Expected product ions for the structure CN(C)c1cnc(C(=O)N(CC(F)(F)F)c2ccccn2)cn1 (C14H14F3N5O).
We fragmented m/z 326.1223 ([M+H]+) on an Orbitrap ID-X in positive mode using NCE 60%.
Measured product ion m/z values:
|m/z|I(rel)|label|
|---|---|---|
|42.034|35|C2H4N+|
|54.034|21||
|80.037|150|C4H4N2+|
|95.060|1000|C5H7N2+|
|140.082|116||
|150.066|24|C7H8N3O+|
|168.077|35||
